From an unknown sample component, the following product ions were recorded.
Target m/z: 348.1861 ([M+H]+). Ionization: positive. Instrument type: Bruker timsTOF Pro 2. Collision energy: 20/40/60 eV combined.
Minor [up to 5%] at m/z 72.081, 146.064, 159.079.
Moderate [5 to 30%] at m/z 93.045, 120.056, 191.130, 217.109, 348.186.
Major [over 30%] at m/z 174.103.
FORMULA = C17H25N5OS
SMILES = CSC1CCC(NC(=O)NC(c2nnc3ccccn23)C(C)C)C1
